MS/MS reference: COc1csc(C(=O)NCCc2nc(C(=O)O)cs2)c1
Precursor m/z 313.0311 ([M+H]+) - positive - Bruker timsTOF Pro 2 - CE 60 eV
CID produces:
S (over 30%): 97.983, 110.007, 138.002, 141.001
M (5 to 30%): 69.988
W (up to 5%): 68.980, 85.012, 156.013
